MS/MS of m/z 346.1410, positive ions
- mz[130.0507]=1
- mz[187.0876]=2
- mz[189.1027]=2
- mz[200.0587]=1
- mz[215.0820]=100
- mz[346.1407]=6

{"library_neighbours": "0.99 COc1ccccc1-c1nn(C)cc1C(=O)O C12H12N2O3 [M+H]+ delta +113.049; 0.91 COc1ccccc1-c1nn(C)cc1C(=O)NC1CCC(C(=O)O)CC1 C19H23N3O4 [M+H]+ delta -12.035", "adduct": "[M+H]+", "candidate_formulas": "C17H19N3O5 (+3.6 ppm), C17H20ClN5O (-5.5 ppm), C13H29FNO2PS2 (-7.0 ppm), C20H21F2NS (-7.4 ppm), C8H18F3N9OS (+8.7 ppm); 61 CHNOPSFCl formulas within 10 ppm", "formula": "C17H19N3O5", "smiles": "COc1ccccc1-c1nn(C)cc1C(=O)N1CCOC(C(=O)O)C1", "name": "4-[3-(2-methoxyphenyl)-1-methyl-1H-pyrazole-4-carbonyl]morpholine-2-carboxylic acid", "instrument": "Bruker timsTOF Pro 2", "collision_energy": "20 eV"}
